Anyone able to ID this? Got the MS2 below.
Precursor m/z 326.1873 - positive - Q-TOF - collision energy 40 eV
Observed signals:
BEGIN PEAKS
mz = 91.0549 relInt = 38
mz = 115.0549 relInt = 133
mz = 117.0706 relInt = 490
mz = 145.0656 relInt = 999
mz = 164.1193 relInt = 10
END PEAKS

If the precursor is [M+H]+, then M = 326.1873 - 1.0073 = 325.1800 Da.
Formula: C19H23N3O2, +3.1 ppm, RDBE 10 (one of 27 candidates at 10 ppm).
Fragment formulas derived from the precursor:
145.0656 C10H9O+, loss of C9H15N3O
117.0706 C9H9+, loss of C10H15N3O2
115.0549 C9H7+, loss of C10H17N3O2
91.0549 C7H7+, loss of C12H17N3O2; benzyl/tropylium
Putative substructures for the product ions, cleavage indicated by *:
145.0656 *C(=O)c1cccc2c1CCC2
117.0706 *c1cccc2c1CCC2
115.0549 *c1cccc2c1CCC2
Result: N-[(2R,3S)-2-(1-ethyl-1H-pyrazol-4-yl)oxolan-3-yl]-2,3-dihydro-1H-indene-4-carboxamide | C19H23N3O2 | CCn1cc(C2OCCC2NC(=O)c2cccc3c2CCC3)cn1
